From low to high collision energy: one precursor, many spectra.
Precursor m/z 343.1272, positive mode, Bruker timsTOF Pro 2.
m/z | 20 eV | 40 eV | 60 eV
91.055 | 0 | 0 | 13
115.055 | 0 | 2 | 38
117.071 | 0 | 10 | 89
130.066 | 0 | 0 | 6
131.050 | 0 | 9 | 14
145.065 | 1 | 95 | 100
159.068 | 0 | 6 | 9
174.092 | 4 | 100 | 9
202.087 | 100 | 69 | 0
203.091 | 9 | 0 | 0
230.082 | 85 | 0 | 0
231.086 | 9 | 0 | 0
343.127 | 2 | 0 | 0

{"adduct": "[M+H]+", "fragments": "230.082 C13H12NO3+", "formula": "C16H17F3N2O3", "smiles": "CN(CC(F)(F)F)C(=O)CN1C(=O)c2ccccc2C(C)(C)C1=O"}
